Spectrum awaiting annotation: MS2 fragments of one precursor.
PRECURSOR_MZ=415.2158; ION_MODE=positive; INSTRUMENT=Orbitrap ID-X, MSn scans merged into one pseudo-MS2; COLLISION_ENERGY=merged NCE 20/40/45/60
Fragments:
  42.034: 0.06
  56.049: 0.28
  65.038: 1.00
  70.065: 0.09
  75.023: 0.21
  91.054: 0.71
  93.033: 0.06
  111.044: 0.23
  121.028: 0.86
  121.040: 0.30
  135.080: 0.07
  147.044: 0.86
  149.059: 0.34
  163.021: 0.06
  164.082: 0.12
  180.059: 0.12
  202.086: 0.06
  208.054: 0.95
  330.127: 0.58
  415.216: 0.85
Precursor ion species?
[M+H]+
What's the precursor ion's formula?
C22H31N4O2S+
The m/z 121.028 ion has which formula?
C7H5O2+
Loss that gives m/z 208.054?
C13H21NO
Identify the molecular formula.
C22H30N4O2S
What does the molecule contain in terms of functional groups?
amide, tertiary amine, benzene ring, piperidine, piperazine, thiazole
Compound:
1-(4-ETHOXYBENZOYL)-4-{4-[(PIPERIDIN-1-YL)METHYL]-1,3-THIAZOL-2-YL}PIPERAZINE
Identify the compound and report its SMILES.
C(C)Oc1ccc(C(=O)N2CCN(c3nc(CN4CCCCC4)cs3)CC2)cc1
